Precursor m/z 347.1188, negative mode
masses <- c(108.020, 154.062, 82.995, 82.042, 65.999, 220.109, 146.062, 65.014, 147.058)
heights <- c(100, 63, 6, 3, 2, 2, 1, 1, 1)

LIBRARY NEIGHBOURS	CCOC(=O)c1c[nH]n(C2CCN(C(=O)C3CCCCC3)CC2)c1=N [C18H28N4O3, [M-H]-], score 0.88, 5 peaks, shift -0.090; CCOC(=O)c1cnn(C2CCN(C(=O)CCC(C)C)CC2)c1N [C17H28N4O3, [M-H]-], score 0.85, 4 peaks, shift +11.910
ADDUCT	[M-H]-
CANDIDATE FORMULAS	C16H20N4O3S (+1.3 ppm), C14H22F2N4S2 (+2.0 ppm), C10H23Cl2FN6O2 (+4.9 ppm); 86 CHNOPSFCl formulas within 10 ppm
FORMULA	C16H20N4O3S
SMILES	CCOC(=O)c1c[nH]n(C2CCN(C(=O)c3cccs3)CC2)c1=N
NAME	ethyl 3-imino-2-[1-(thiophene-2-carbonyl)piperidin-4-yl]-2,3-dihydro-1H-pyrazole-4-carboxylate
INSTRUMENT	Bruker timsTOF Pro 2
COLLISION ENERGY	40 eV
CCS	190.0
